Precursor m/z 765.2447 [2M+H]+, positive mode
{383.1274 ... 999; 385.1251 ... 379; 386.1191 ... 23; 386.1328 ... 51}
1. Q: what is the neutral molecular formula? C20H19ClN4O2
2. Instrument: Bruker timsTOF Pro 2
3. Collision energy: 20 eV
4. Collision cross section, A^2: 257.5
